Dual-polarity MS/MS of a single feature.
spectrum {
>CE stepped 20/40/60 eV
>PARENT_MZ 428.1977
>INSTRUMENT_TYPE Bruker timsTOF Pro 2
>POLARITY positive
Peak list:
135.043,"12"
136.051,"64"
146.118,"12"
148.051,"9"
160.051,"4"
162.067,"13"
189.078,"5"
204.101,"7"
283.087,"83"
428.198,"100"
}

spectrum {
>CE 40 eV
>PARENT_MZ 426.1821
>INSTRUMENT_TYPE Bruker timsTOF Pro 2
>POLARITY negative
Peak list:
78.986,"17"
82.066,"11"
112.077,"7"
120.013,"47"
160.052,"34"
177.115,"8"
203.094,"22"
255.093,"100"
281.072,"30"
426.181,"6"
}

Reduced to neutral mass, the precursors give 427.1904 from 428.1977 as [M+H]+, 427.1894 from 426.1821 as [M-H]-.
{"formula": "C18H29N5O5S", "fragments": "from the [M+H]+ precursor, 283.087 C11H15N4O3S+, 162.067 C8H8N3O+, 148.051 C7H6N3O+, 146.118 C7H16NO2+, 136.051 C6H6N3O+", "smiles": "COCCC1COCCN1C(=O)Nc1ccc(N2CCN(S(C)(=O)=O)CC2)nc1"}
